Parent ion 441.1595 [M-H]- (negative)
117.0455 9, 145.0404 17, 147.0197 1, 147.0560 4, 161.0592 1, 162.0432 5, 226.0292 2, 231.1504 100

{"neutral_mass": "442.1675", "candidate_formulas": "C19H30ClF3N2O2S (-0.2 ppm), C24H33Cl2FS (+0.8 ppm), C20H34ClF2O2PS (-1.3 ppm), C22H26N4O4S (-1.6 ppm); 112 CHNOPSFCl formulas within 5 ppm", "formula": "C22H26N4O4S", "smiles": "Cc1cccc(CNC(=O)C2CCN(S(=O)(=O)c3ccc(-c4cc(C)[nH]n4)o3)CC2)c1", "name": "1-{[5-(3-METHYL-1H-PYRAZOL-5-YL)FURAN-2-YL]SULFONYL}-N-[(3-METHYLPHENYL)METHYL]PIPERIDINE-4-CARBOXAMIDE", "instrument": "Orbitrap ID-X", "collision_energy": "45% (normalized)"}
